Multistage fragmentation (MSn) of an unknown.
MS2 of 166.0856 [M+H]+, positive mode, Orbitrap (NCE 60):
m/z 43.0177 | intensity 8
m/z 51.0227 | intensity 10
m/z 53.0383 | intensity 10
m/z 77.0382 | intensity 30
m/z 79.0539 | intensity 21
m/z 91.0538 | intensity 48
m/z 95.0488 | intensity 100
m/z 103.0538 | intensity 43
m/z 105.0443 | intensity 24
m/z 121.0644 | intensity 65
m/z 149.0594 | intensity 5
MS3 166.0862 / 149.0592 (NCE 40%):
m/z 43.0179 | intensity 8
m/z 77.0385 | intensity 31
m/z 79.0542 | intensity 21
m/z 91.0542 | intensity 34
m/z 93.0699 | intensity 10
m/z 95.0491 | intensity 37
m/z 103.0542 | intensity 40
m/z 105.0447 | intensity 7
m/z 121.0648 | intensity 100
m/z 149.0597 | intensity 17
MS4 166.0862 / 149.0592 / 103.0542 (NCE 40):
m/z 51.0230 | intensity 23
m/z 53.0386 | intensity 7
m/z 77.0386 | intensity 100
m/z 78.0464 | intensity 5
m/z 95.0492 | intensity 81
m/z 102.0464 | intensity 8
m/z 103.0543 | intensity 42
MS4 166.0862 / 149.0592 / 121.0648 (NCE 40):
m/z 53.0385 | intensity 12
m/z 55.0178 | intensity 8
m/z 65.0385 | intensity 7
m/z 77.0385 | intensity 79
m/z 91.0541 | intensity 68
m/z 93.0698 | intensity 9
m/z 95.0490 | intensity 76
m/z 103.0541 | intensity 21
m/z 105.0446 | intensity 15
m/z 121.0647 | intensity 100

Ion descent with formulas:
C9H12NO2+, minus H3N gives C9H9O2+, minus CH2O2 gives C8H7+
C9H12NO2+, minus H3N gives C9H9O2+, minus CO gives C8H9O+
formula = C9H11NO2
smiles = Cc1ccc(C(=O)O)cc1CN
name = 3-(aminomethyl)-4-methylbenzoic acid
